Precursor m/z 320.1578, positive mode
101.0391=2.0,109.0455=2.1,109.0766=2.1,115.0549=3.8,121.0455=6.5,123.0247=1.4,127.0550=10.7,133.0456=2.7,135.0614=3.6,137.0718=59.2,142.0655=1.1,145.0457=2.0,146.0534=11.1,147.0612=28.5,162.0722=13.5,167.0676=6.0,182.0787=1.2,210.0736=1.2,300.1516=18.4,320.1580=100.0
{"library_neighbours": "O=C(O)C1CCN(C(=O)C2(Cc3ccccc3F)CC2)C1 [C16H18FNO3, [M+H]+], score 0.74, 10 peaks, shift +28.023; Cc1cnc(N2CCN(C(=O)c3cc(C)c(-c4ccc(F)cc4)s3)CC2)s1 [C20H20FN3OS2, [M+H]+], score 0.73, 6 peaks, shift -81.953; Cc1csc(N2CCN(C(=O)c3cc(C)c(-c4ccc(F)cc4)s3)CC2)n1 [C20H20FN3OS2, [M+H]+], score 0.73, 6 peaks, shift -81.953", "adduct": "[M+H]+", "candidate_formulas": "C17H19F2N3O (+2.8 ppm), C12H25F3NO3P (-5.9 ppm), C13H25ClF3NO2 (-6.5 ppm); 30 CHNOPSFCl formulas within 10 ppm", "formula": "C17H19F2N3O", "fragments": "300.1516 C17H19FN3O+; 167.0676 C10H9F2+; 137.0718 C7H9N2O+", "neutral_losses": "FH (hydrogen fluoride) to 300.1516", "smiles": "Cc1nn(C)c(C)c1C(=O)N1CCC(F)(c2ccc(F)cc2)C1", "instrument": "Bruker timsTOF Pro 2", "collision_energy": "20/40/60 eV combined", "ccs": "180.2"}
